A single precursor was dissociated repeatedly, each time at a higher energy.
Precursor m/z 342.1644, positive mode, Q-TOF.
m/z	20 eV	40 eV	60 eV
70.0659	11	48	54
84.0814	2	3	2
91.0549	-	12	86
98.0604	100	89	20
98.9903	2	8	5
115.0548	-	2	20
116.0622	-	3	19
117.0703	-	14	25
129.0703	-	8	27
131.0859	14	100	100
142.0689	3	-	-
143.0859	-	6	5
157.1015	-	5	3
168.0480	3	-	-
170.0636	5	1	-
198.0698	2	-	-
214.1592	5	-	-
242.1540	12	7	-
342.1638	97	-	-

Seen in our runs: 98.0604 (C5H8NO+) tops the low-energy scan, 131.0859 (C10H11+) tops the high-energy scan.
{"adduct": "[M+H]+", "formula": "C19H23N3OS", "smiles": "Cc1nnsc1C(=O)N1CCCC1CC1CCCc2ccccc21", "name": "4-methyl-5-{2-[(1,2,3,4-tetrahydronaphthalen-1-yl)methyl]pyrrolidine-1-carbonyl}-1,2,3-thiadiazole"}
